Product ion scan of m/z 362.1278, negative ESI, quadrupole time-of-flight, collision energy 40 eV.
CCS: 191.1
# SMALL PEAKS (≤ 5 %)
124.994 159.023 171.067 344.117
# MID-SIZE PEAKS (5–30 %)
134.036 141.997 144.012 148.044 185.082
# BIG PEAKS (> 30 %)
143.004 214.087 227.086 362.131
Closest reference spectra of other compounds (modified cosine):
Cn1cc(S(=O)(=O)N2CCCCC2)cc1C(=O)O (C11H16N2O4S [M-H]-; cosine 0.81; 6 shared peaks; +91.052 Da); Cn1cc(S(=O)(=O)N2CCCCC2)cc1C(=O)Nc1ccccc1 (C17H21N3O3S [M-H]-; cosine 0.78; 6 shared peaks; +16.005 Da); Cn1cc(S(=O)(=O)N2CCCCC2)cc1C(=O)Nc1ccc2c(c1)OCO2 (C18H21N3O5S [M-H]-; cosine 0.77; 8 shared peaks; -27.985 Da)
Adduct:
[M-H]-
Which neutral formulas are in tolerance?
C17H22N3O4P (+0.8 ppm), C16H21N5O3S (-3.9 ppm), C12H27Cl2N3O5 (+6.3 ppm), C10H27Cl2N7OS (-6.6 ppm), C16H23F2NO4S (+9.6 ppm); 84 CHNOPSFCl formulas within 10 ppm
What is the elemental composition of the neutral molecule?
C16H21N5O3S
Precursor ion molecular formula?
C16H20N5O3S-
Annotation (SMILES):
Cc1nnccc1NC(=O)c1cc(S(=O)(=O)N2CCCCC2)cn1C
